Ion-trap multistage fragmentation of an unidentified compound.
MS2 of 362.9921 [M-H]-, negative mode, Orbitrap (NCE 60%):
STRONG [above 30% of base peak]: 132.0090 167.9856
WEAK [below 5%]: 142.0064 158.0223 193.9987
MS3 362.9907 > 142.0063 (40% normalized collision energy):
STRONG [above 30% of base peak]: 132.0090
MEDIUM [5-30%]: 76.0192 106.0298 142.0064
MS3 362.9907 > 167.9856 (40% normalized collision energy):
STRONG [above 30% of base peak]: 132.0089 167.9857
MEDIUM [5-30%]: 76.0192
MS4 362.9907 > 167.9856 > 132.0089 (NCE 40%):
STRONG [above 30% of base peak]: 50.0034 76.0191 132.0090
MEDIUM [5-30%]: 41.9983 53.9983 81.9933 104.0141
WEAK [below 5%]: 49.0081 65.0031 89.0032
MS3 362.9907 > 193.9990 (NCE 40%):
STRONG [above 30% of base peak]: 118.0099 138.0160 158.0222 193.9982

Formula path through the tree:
C14H8Cl2F3N2O2- -(C8H3ClF3NO)-> C6H5ClNO-
C14H8Cl2F3N2O2- -(C7H5ClF3N)-> C7H3ClNO2- -(ClH)-> C7H2NO2-
C14H8Cl2F3N2O2- -(C7H4ClNO2)-> C7H4ClF3N-
{"formula": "C14H9Cl2F3N2O2", "class": "N-phenylureas", "smiles": "O=C(Nc1cc(Cl)ccc1O)Nc1cc(C(F)(F)F)ccc1Cl"}
